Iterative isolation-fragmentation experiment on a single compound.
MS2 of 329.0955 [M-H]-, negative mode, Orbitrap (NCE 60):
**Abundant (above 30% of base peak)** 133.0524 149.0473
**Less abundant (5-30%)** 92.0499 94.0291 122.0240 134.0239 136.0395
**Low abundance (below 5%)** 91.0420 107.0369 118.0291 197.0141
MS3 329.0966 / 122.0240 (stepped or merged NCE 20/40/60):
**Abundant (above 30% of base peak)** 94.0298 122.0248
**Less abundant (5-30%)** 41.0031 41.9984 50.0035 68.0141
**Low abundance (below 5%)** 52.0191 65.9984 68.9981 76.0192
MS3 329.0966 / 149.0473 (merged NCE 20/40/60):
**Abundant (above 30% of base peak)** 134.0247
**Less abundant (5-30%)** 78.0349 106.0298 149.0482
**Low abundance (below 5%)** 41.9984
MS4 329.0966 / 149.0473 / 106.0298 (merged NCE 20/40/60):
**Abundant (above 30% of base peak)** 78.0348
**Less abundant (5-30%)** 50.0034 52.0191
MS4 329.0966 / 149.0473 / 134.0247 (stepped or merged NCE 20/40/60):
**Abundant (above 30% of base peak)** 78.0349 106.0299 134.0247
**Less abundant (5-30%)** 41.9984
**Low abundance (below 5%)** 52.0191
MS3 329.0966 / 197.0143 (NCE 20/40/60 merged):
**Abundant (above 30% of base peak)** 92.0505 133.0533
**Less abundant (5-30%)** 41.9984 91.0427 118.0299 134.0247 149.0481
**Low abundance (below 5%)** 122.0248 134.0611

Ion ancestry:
C17H17N2O3S-, minus C9H10N gives C8H7NO3S-
Question: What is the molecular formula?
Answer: C17H18N2O3S
Question: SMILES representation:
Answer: CC(=O)Nc1ccc(S(=O)(=O)N2CCc3ccccc3C2)cc1
